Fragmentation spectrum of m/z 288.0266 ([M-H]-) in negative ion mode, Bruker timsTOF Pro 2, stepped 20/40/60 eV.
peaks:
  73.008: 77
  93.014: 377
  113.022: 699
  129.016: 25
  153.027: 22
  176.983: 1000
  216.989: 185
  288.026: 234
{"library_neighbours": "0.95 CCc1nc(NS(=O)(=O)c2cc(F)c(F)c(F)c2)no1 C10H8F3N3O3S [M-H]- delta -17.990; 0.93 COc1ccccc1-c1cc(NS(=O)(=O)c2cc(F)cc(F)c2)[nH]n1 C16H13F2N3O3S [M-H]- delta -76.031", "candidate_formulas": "C10H9F2N3O3S (+2.1 ppm), C10H12NO7P (-4.4 ppm), C6H8F4N5O2P (-4.5 ppm), C8H6F3N7S (-6.5 ppm); 49 CHNOPSFCl formulas within 10 ppm", "formula": "C10H9F2N3O3S", "groups": "sulfonamide; benzene ring; aryl fluoride", "smiles": "CCc1nc(NS(=O)(=O)c2cc(F)cc(F)c2)no1"}
